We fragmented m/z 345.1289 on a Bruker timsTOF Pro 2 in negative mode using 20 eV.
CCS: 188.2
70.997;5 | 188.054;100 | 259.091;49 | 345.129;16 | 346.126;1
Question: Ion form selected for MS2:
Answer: [M-H]-
Question: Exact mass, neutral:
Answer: 346.1351
Question: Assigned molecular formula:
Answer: C18H22N2O3S
Question: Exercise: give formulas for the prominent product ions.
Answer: 259.091 C14H15N2OS-, 188.054 C11H10NS-
Question: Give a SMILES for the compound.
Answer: CCN(CC(C)C(=O)O)C(=O)c1sc(Cc2ccccc2)nc1C
Question: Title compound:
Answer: 3-[1-(2-benzyl-4-methyl-1,3-thiazol-5-yl)-N-ethylformamido]-2-methylpropanoic acid
